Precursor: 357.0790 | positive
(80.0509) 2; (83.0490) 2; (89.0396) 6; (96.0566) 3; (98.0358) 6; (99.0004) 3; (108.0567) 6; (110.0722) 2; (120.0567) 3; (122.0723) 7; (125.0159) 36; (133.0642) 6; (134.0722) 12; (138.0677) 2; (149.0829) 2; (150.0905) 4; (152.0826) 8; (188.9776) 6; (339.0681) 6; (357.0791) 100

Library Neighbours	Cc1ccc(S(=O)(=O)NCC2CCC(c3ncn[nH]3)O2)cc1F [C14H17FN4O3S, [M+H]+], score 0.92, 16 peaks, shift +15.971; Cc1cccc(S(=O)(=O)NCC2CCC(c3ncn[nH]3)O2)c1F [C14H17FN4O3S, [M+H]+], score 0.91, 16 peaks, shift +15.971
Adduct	[M+H]+
Neutral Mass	356.0710
Formula	C14H17ClN4O3S
Smiles	Cc1cccc(Cl)c1S(=O)(=O)NCC1CCC(c2ncn[nH]2)O1
Instrument	Bruker timsTOF Pro 2
Collision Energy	20/40/60 eV combined
Ccs	176.3
